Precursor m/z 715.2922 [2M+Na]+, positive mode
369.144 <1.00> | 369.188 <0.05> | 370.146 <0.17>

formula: C18H22N2O5
rdbe: 9
instrument: Bruker timsTOF Pro 2
collision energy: stepped 20/40/60 eV
ccs: 254.5
